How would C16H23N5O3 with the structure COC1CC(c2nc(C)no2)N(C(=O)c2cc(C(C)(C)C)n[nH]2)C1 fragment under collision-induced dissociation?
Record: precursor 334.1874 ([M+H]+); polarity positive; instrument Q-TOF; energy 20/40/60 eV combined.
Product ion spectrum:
95.0250 / 0.020, 100.0766 / 0.033, 108.0690 / 0.047, 136.0639 / 0.059, 151.0871 / 1.000, 250.1556 / 0.330, 334.1878 / 0.224
